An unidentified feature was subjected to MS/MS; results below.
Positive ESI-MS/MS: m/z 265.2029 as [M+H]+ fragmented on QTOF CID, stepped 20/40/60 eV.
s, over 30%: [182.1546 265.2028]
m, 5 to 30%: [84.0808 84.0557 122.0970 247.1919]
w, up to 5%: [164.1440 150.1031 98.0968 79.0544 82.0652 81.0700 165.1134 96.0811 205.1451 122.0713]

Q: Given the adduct [M+H]+, what is the neutral mass? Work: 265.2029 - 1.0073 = 264.1956 Da.
10 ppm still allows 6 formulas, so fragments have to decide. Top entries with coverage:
C11H25FN4O2 -2.0 ppm, 20%
C14H24N4O +2.3 ppm, 100%
C12H29N2O2P -3.9 ppm, 16%
C13H28O5 +7.4 ppm, 5%
C7H21FN10 +8.2 ppm, 33%
C7H21FN10 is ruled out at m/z 182.1546, a fragment that C14H24N4O explains as C11H20NO+.
Scoring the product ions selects C14H24N4O (mass error +2.3 ppm, RDBE 5).
Candidate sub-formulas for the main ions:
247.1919 C14H23N4+, loss of water (H2O)
182.1546 C11H20NO+, loss of C3H5N3
164.1440 C11H18N+, loss of C3H7N3O
150.1031 C8H12N3+, loss of C6H13NO
122.0970 C8H12N+, loss of C6H13N3O
84.0808 C5H10N+, loss of C9H15N3O; tetrahydropyridinium (piperidine type)
84.0557 C3H6N3+, loss of C11H19NO
Pieces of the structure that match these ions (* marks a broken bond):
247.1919 *C(CCC=C)CN1CCCCC1c1n[nH]c(C)n1
182.1546 *C1CCCCN1CC(O)CCC=C
164.1440 *C(CCC=C)CN1CCCCC1*
150.1031 *CCCCC(*)c1n[nH]c(C)n1
Confirmed: C=CCCC(O)CN1CCCCC1c1n[nH]c(C)n1 (C14H24N4O).
